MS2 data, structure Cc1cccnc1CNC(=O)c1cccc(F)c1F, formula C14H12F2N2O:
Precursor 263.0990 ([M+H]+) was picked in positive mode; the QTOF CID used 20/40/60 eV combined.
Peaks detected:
263.0996=87
245.0889=29
141.0152=76
113.0202=58
106.0655=100
93.0137=3
79.0547=15
78.0341=3
77.0389=17
63.0235=3
Ion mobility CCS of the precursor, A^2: 155.4
